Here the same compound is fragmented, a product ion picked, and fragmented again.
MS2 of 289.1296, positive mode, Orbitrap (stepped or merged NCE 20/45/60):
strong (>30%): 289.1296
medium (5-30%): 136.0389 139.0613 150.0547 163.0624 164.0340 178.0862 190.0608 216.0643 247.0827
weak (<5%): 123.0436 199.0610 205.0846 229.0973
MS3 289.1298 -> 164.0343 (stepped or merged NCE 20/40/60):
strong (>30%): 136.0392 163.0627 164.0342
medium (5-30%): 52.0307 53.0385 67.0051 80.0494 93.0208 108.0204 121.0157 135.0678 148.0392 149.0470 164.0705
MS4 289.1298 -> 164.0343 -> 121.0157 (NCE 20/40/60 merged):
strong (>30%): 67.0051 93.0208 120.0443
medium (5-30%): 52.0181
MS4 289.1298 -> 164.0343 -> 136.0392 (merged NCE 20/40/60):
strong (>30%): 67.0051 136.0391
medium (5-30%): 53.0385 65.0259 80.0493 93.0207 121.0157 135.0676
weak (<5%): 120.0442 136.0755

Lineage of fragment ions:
C14H17N4O3+ -(C6H11N3)-> C8H6NO3+ -(C2H3O)-> C6H3NO2+
C14H17N4O3+ -(C6H11N3)-> C8H6NO3+ -(CO)-> C7H6NO2+
Q: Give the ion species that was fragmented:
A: [M+H]+
Q: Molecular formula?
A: C14H16N4O3
Q: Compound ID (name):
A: 6-methoxy-2-methyl-4-(1-methyl-1H-1,2,3-triazole-5-carbonyl)-3,4-dihydro-2H-1,4-benzoxazine
Q: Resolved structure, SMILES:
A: COc1ccc2c(c1)N(C(=O)c1cnnn1C)CC(C)O2
